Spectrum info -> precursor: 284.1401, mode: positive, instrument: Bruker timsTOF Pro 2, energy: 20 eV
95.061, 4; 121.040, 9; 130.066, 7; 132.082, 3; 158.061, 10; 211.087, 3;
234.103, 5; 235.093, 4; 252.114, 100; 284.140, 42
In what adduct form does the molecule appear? [M+H]+. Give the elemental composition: C16H17N3O2. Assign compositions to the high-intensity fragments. 252.114 C15H14N3O+, 158.061 C10H8NO+, 121.040 C6H5N2O+. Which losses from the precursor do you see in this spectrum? CH4O (methanol) to 252.114. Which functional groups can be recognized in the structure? amide, methoxy, benzene ring. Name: 3-methoxy-1-(6-methylpyridazine-3-carbonyl)-1,2,3,4-tetrahydroquinoline. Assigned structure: COC1Cc2ccccc2N(C(=O)c2ccc(C)nn2)C1.
